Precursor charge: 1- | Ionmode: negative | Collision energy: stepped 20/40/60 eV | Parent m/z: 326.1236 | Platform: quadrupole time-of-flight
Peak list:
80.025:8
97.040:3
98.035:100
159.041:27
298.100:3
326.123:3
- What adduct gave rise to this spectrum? [M-H]-
- Neutral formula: C14H16F3N5O
- Determine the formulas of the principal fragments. 159.041 C8H6F3-
- Can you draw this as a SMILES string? CC(C)(Cc1ccc(C(F)(F)F)cc1)NC(=O)Cn1cnnn1
